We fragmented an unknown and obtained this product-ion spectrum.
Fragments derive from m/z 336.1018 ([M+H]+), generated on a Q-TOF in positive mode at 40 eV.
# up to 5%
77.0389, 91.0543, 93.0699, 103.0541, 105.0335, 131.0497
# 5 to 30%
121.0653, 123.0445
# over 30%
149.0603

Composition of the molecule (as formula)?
C15H17N3O4S
Translate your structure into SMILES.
COC(=O)CCc1nnc(NCc2ccc3c(c2)OCCO3)s1
